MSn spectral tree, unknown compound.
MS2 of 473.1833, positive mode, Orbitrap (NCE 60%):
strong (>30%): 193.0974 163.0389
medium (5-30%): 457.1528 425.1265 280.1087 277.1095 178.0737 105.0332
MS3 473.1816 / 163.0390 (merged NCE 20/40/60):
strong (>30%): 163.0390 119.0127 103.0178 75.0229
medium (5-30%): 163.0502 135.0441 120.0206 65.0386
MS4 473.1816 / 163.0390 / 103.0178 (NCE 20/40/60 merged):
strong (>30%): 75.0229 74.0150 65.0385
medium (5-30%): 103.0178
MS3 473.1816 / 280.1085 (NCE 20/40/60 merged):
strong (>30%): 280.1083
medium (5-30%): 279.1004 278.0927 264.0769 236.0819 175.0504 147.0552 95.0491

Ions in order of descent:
C26H25N4O5+, minus C17H18N4O2 gives C9H7O3+, minus C2H4O2 gives C7H3O+
C26H25N4O5+, minus C10H11NO3 gives C16H14N3O2+
- Fragmented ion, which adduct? [M+H]+
- Candidate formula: C26H24N4O5
- Name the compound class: Benzenoids > Benzene and substituted derivatives > Anilides
- Canonical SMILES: CNc1nc(-c2cccc(NC(=O)c3ccc(C(=O)OC)cc3)c2)c2cc(OC)c(OC)cc2n1
- Compound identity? Lotamilast
